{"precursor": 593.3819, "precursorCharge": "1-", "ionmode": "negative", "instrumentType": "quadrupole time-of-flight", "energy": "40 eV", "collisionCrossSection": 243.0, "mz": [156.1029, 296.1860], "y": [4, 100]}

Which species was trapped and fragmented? [2M-H]-. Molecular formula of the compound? C16H27NO4. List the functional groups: carboxylic acid; amide; piperidine. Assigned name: 3-{1-[3-(oxan-2-yl)propanoyl]piperidin-3-yl}propanoic acid. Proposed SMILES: O=C(O)CCC1CCCN(C(=O)CCC2CCCCO2)C1.
